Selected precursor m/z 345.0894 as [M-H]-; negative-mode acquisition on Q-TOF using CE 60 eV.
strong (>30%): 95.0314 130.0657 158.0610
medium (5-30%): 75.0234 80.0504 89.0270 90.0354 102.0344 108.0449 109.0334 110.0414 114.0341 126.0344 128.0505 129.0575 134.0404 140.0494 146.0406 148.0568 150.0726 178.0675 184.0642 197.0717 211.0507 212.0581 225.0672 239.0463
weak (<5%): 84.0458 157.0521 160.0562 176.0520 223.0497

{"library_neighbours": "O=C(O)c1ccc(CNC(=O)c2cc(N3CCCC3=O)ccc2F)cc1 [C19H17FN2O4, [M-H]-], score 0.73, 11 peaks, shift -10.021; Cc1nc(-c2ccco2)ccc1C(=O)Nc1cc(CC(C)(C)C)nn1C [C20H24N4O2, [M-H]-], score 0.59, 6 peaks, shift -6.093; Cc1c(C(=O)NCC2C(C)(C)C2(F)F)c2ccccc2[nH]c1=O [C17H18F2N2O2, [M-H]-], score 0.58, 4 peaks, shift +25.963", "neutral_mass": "346.0965", "candidate_formulas": "C17H15FN2O5 (+0.5 ppm), C11H16FN6O4P (+3.5 ppm), C11H13F3N8S (+8.9 ppm), C14H19FN2O5S (-9.2 ppm); 100 CHNOPSFCl formulas within 10 ppm", "formula": "C17H15FN2O5", "fragments": "158.0610 C10H8NO-; 148.0568 C9H7FN-; 134.0404 C8H5FN-; 130.0657 C9H8N-; 95.0314 C6H4F-", "smiles": "O=C(O)c1ccc(CNC(=O)c2cc(N3CCCC3=O)ccc2F)o1"}
